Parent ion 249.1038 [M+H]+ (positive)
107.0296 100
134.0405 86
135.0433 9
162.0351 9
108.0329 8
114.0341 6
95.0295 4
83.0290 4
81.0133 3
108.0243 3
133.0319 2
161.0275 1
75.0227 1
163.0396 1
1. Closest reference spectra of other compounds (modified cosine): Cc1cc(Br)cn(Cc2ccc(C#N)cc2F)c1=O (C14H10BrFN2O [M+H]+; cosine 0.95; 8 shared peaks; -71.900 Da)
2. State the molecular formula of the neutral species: C13H13FN2O2
3. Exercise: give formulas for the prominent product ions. 162.0351 C9H5FNO+, 134.0405 C8H5FN+, 95.0295 C6H4F+
4. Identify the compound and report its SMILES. Cc1oc(-c2ccccc2F)nc1C(=O)N(C)C
5. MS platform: Bruker timsTOF Pro 2
6. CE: 60 eV
7. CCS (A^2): 152.3
